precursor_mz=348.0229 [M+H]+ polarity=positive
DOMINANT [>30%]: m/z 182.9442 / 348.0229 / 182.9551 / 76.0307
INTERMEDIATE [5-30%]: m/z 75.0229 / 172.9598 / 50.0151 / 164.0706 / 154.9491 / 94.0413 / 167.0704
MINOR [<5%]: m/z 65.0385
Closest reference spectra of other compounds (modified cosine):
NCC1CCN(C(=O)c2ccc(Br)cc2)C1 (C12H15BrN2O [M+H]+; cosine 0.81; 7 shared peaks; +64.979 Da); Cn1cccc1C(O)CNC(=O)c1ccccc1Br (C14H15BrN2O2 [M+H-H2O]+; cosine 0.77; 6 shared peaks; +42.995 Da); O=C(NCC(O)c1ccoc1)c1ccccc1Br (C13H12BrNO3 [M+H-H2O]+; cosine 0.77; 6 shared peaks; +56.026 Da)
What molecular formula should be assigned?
C16H14BrNO3
Fragment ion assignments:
182.9442 C7H4BrO+; 76.0307 C6H4+; 75.0229 C6H3+
Hydrogen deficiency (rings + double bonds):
10
SMILES:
Cc1cc(NC(=O)c2ccc(Br)cc2)cc2c1OCCO2
What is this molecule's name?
4-bromo-N-(8-methyl-2,3-dihydro-1,4-benzodioxin-6-yl)benzamide
MS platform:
Orbitrap ID-X, MSn scans merged into one pseudo-MS2
Energy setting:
merged NCE 20/40/45/60
